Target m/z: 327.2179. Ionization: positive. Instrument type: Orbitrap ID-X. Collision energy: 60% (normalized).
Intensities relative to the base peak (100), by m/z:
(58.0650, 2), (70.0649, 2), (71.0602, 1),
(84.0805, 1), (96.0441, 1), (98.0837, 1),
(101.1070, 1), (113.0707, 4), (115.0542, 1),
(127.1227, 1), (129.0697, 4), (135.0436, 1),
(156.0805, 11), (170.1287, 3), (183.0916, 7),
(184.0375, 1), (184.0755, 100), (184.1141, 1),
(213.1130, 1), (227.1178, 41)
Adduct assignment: [M+H]+. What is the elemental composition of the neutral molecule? C19H26N4O. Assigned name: 1-METHYL-N-[2-(4-METHYLPIPERAZIN-1-YL)ETHYL]-4-PHENYL-1H-PYRROLE-2-CARBOXAMIDE. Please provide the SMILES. C1CN(C)CCN1CCNC(=O)c1cc(-c2ccccc2)cn1C.
